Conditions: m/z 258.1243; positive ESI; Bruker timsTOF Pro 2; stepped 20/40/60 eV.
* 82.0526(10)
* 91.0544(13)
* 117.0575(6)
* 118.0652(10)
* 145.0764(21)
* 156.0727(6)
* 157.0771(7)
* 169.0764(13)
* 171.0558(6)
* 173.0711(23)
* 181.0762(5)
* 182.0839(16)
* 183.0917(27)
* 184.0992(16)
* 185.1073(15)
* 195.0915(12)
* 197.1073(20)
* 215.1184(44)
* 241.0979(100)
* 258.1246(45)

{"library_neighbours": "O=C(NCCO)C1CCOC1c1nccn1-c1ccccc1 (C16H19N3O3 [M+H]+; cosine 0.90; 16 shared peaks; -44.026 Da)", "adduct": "[M+H]+", "candidate_formulas": "C14H15N3O2 (+2.3 ppm), C12H20NO3P (-4.1 ppm), C9H16ClN7 (+5.6 ppm), C9H15F4N3O (+7.4 ppm); 16 CHNOPSFCl formulas within 10 ppm", "formula": "C14H15N3O2", "smiles": "NC(=O)C1CCOC1c1nccn1-c1ccccc1"}
